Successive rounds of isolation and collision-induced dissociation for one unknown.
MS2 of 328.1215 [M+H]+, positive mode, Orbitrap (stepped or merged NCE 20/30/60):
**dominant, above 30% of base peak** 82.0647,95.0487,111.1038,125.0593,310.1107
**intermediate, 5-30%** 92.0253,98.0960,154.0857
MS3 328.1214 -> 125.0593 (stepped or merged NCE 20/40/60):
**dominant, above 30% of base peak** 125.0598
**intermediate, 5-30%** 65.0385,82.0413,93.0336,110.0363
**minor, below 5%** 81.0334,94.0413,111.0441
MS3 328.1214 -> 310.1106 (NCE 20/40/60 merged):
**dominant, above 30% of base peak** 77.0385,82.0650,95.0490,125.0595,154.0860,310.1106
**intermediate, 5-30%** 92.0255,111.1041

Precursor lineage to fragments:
C15H22NO5S+ -(C8H13NO3S)-> C7H9O2+
C15H22NO5S+ -(H2O)-> C15H20NO4S+
Question: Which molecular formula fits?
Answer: C15H21NO5S
Question: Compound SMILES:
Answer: COc1cccc(S(=O)(=O)N2CCC(CCC(=O)O)CC2)c1
